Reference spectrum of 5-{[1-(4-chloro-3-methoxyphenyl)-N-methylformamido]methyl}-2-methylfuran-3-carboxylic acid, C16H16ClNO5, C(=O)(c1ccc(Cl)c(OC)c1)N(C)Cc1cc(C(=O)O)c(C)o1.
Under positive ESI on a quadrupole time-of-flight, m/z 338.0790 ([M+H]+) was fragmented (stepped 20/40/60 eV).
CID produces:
MAJOR, 30-100%: [121.0288 [C7H5O2+], 139.0393 [C7H7O3+], 169.0053 [C8H6ClO2+]]
MODERATE, 5-30%: [79.0179 [C5H3O+], 155.0260, 200.0481 [C9H11ClNO2+]]
MINOR, 0-5%: [93.0338 [C6H5O+], 111.0001 [C6H4Cl+], 125.9868 [C6H3ClO+], 141.0106 [C7H6ClO+]]
CCS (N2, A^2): 181.2
